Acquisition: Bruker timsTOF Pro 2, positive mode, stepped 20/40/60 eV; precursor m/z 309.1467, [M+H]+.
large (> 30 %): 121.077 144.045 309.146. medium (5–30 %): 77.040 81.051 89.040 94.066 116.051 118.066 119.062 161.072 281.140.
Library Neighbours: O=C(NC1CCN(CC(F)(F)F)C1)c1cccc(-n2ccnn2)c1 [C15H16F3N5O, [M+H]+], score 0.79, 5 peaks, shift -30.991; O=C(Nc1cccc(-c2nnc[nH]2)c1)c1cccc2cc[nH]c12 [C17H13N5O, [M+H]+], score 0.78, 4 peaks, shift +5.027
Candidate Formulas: C16H16N6O (+2.8 ppm), C12H21FN2O6 (+3.4 ppm), C15H26ClFOS (+5.6 ppm), C14H26Cl2N2O (-9.1 ppm); 37 CHNOPSFCl formulas within 10 ppm
Formula: C16H16N6O
Diagnostic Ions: 77.040 = phenyl
Name: N-(4,5,6,7-tetrahydro-1H-indazol-5-yl)-4-(1H-1,2,3-triazol-1-yl)benzamide
Smiles: O=C(NC1CCc2[nH]ncc2C1)c1ccc(-n2ccnn2)cc1
